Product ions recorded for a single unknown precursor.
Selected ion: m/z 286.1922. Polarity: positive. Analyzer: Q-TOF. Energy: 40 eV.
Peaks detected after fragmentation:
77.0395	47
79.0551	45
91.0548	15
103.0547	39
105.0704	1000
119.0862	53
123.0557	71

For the [M+H]+ case the neutral comes to 286.1922 - 1.0073 = 285.1849 Da.
Against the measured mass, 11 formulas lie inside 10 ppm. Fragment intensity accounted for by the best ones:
C14H24FN3O2 -1.2 ppm, 90%
C17H23N3O +2.8 ppm, 93%
C15H28NO2P -3.0 ppm, 91%
C14H27N3OS -9.0 ppm, 90%
Candidate C17H23N3O preferred (+2.8 ppm, RDBE 8); candidates such as C15H28NO2P achieve the same coverage only with more heteroatom kinds.
Identify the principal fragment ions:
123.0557 C6H7N2O+, loss of C11H17N
119.0862 C9H11+, loss of C8H13N3O
105.0704 C8H9+, loss of C9H15N3O
103.0547 C8H7+, loss of C9H17N3O
79.0551 C6H7+, loss of C11H17N3O
77.0395 C6H5+, loss of C11H19N3O; phenyl
Likely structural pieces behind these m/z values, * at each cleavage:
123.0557 *C(=O)c1cc(C)n(C)n1
105.0704 *Cc1ccccc1C*
103.0547 *Cc1ccccc1C*
79.0551 *c1ccccc1*
Candidate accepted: Cc1cc(C(=O)NCc2ccccc2CC(C)C)nn1C, C17H23N3O.
